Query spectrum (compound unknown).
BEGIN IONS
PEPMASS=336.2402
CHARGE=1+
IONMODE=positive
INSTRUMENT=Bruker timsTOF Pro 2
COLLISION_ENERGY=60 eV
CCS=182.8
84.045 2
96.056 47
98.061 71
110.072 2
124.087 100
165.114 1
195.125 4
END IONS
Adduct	[M+H]+
Neutral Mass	335.2321
Precursor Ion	C17H30N5O2+
Fragments	195.125 C9H15N4O+; 124.087 C6H10N3+; 98.061 C5H8NO+; 96.056 C4H6N3+
Formula	C17H29N5O2
Rdbe	6
Groups	amide, tertiary amine, morpholine
Smiles	CCn1cnnc1C1CN(CC(=O)N(C)C2CCCCC2)CCO1
